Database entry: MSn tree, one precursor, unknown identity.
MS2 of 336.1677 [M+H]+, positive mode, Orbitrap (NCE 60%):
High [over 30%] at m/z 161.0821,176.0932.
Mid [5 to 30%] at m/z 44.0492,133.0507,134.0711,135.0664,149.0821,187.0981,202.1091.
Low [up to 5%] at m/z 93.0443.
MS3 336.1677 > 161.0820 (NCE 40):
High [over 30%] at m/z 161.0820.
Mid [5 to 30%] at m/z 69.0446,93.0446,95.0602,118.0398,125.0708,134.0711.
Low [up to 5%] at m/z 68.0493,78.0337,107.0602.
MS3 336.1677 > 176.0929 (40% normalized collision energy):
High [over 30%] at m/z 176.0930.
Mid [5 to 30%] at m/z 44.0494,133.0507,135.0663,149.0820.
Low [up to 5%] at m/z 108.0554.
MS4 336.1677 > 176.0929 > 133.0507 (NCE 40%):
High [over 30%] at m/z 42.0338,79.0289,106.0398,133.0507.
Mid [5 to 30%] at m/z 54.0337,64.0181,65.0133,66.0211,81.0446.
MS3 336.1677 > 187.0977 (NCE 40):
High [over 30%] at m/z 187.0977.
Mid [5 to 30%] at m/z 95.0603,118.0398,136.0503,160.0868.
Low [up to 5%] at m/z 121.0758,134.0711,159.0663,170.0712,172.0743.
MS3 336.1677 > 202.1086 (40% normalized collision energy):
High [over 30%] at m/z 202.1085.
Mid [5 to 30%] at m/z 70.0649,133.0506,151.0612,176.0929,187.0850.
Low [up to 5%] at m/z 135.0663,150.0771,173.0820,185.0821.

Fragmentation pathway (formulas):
C16H18N9+ -(C8H9N5)-> C8H9N4+
C16H18N9+ -(C8H8N4)-> C8H10N5+ -(C2H5N)-> C6H5N4+
C16H18N9+ -(C6H7N5)-> C10H11N4+
C16H18N9+ -(C6H6N4)-> C10H12N5+
1. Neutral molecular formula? C16H17N9
2. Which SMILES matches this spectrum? c1cc(N2CCN(c3ncnc4c3ncn4C)CC2)nc2ccnn12
3. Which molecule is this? 9-methyl-6-(4-{pyrazolo[1,5-a]pyrimidin-5-yl}piperazin-1-yl)-9H-purine
